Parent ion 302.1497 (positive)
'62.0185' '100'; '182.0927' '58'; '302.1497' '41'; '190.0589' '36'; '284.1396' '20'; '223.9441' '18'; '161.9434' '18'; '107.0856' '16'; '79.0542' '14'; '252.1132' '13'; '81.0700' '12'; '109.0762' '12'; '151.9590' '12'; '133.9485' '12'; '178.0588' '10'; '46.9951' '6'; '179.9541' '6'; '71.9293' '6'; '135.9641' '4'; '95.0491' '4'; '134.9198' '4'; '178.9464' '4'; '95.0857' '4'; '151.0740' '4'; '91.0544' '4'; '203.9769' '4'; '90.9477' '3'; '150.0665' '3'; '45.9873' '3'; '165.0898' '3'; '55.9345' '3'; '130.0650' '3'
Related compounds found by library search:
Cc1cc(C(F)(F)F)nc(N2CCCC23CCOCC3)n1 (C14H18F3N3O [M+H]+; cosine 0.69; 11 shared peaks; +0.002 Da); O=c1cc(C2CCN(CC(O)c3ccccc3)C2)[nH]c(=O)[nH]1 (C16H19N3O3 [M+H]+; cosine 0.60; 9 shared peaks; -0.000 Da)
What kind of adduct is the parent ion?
[M+H]+
What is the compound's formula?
C16H19N3O3
In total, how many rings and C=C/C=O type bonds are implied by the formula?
9
Which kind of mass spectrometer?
Orbitrap ID-X
Energy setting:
NCE 30
